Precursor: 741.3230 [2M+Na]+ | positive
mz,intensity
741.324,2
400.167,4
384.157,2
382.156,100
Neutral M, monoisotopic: 359.1667
Molecular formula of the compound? C19H25N3O2S
How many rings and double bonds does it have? 9
Instrument: Bruker timsTOF Pro 2
Energy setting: 20 eV
Collision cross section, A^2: 278.9
